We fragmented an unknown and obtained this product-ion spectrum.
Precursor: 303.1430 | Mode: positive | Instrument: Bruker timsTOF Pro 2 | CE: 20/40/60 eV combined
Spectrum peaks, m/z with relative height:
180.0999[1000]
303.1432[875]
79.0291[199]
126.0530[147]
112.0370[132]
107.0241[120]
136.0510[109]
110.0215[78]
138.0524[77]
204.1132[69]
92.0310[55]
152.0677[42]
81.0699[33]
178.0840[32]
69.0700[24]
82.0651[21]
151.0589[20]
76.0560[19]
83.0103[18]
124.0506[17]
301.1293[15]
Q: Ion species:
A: [M+H]+
Q: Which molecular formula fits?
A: C13H17F3N4O
Q: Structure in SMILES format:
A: c1cncc(C(=O)NCC2CCN(CC(F)(F)F)CC2)n1
Q: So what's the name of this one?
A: N-{[1-(2,2,2-trifluoroethyl)piperidin-4-yl]methyl}pyrazine-2-carboxamide
